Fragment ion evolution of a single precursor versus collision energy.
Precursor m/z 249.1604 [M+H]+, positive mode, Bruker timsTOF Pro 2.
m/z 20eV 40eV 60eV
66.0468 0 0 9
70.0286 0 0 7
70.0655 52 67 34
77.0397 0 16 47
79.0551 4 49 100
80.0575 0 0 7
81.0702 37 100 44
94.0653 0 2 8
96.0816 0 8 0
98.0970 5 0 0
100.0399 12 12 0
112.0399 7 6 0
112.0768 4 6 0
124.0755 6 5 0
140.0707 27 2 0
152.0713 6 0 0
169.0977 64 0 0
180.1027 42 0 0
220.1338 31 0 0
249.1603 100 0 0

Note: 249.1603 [C14H21N2O2+] is the top peak at low CE, replaced by 79.0551 [C6H7+] once the energy is high.
1. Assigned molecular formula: C14H20N2O2
2. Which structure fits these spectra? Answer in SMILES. O=C(NC1CC=CCC1)C1CC(=O)N(C2CC2)C1
3. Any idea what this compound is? N-(cyclohex-3-en-1-yl)-1-cyclopropyl-5-oxopyrrolidine-3-carboxamide
